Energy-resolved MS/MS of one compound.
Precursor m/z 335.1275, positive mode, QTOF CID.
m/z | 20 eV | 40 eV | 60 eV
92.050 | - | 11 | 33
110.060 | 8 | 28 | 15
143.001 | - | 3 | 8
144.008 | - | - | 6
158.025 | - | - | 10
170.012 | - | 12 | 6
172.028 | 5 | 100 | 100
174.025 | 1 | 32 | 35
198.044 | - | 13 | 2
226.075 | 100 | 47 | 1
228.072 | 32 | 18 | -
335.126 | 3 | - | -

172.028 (C6H7ClN3O+) becomes the base peak at high energy, while 226.075 (C10H13ClN3O+) holds that role at low energy.
Question: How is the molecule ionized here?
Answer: [M+H]+
Question: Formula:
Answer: C16H19ClN4O2
Question: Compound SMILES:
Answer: Cc1cccc(OC2CCN(c3cnn(C)c(=O)c3Cl)CC2)n1
